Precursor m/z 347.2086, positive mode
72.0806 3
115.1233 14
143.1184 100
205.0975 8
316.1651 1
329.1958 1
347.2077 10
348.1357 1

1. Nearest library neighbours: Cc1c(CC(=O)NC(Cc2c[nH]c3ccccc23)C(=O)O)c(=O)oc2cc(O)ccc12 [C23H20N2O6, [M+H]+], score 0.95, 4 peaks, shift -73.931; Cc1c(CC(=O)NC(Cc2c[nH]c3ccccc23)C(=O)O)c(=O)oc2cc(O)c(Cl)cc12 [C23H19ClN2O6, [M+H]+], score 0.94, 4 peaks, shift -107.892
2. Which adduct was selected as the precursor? [M+H]+
3. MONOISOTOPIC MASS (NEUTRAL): 346.2005
4. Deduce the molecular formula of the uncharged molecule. C18H26N4O3
5. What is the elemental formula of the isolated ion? C18H27N4O3+
6. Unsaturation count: 8
7. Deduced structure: C1CN(CC)C(=O)CN(C(=O)NCCc2cccc(C(=O)NC)c2)C1
8. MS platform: Bruker timsTOF Pro 2
9. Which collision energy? 20 eV
10. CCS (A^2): 177.2
